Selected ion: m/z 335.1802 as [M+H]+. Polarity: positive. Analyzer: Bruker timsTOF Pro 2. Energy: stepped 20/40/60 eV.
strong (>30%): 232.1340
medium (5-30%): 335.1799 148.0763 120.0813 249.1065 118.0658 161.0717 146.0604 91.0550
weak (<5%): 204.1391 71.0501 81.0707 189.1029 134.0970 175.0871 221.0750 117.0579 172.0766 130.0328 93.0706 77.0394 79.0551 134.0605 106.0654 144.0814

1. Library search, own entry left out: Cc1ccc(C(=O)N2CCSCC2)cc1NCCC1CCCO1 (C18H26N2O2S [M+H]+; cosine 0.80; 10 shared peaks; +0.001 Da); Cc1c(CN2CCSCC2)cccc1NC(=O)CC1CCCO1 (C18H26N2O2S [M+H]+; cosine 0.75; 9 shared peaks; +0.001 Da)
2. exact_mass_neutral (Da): 334.1715
3. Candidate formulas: C26H22 (+2.3 ppm), C18H26N2O2S (+4.3 ppm), C15H27F5S (-7.3 ppm); 36 CHNOPSFCl formulas within 10 ppm
4. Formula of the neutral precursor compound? C18H26N2O2S
5. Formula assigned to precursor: C18H27N2O2S+
6. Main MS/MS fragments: 232.1340 C14H18NO2+, 148.0763 C9H10NO+, 120.0813 C8H10N+
7. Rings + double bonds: 7
8. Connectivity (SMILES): C1COC(CCNc2cccc(C(=O)N3CCSCC3)c2C)C1
